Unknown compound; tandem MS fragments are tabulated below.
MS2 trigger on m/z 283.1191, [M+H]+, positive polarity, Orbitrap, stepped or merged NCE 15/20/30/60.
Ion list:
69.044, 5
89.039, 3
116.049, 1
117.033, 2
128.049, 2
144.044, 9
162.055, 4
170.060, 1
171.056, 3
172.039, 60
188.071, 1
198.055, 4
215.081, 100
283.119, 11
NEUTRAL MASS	282.1117
PRECURSOR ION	C15H15N4O2+
FRAGMENTS	215.081 C12H11N2O2+, 172.039 C10H6NO2+, 144.044 C9H6NO+
FORMULA	C15H14N4O2
RDBE	11
GROUPS	amide, benzene ring, pyridine, imidazole
SMILES	O=C(NCCn1ccnc1)c1c[nH]c(=O)c2ccccc12
NAME	EiM08-40244
